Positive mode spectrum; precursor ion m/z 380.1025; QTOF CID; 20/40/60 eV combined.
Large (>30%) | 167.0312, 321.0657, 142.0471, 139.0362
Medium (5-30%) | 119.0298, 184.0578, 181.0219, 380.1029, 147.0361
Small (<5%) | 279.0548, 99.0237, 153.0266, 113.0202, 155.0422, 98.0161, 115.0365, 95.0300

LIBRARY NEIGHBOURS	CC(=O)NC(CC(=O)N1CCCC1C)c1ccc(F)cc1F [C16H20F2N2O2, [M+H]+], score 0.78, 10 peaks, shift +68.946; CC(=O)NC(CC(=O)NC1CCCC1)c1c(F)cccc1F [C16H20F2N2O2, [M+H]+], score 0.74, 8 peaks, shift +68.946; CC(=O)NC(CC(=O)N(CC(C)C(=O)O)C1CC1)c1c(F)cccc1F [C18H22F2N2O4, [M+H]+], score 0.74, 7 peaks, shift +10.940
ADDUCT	[M+H]+
FORMULA	C18H13F4N3O2
PRECURSOR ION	C18H14F4N3O2+
SMILES	CC(=O)NC(Cc1nc(-c2ccc(F)c(F)c2)no1)c1c(F)cccc1F
